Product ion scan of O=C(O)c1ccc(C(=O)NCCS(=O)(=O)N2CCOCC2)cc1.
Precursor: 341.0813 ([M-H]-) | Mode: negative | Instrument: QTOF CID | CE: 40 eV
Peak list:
{[63.963,6%][O2S-] [64.971,5%][HO2S-] [75.987,14%][CH2NOS-] [78.985,2%][CH3O2S-] [105.997,28%][C2H4NO2S-] [119.037,15%] [120.012,6%][C3H6NO2S-] [120.045,100%][C7H6NO-] [146.061,19%][C9H8NO-] [150.023,70%][C4H8NO3S-] [211.032,7%]}
